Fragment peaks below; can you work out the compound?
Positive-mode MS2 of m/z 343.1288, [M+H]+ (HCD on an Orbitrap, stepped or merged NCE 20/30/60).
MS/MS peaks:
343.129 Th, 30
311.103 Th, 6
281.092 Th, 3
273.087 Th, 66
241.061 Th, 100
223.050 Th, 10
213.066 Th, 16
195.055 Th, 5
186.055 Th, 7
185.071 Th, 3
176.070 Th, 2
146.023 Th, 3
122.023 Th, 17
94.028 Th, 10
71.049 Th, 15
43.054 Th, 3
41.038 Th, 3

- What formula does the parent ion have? C18H19N2O5+
- Suggest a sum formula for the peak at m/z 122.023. C6H4NO2+
- The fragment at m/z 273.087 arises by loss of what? C4H6O
- Neutral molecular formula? C18H18N2O5
- Structural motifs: ester, amide, methoxy, benzene ring, pyridine
- Resolved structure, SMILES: COC(=O)c1ccccc1NC(=O)c1ccnc(OC2CCOC2)c1
